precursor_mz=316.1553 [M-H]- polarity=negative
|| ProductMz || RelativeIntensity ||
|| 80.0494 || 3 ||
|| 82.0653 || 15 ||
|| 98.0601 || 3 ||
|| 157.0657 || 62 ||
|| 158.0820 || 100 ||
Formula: C18H23NO4
Precursor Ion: C18H22NO4-
Fragments: 158.0820 C7H12NO3-, 157.0657 C11H9O-, 82.0653 C5H8N-
Smiles: COCC1(C(=O)O)CCCN1C(=O)Cc1ccc2c(c1)CCC2
Instrument: Bruker timsTOF Pro 2
Collision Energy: 40 eV
Ccs: 181.7
